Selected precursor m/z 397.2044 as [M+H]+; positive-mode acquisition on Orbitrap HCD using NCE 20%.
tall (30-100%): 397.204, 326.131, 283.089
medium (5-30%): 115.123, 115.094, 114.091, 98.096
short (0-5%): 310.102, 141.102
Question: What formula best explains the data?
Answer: C22H25FN4O2
Question: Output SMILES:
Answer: Cc1[nH]c(C=C2C(=O)Nc3ccc(F)cc32)c(C)c1C(=O)NCCN1CCCC1
Question: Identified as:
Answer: Toceranib
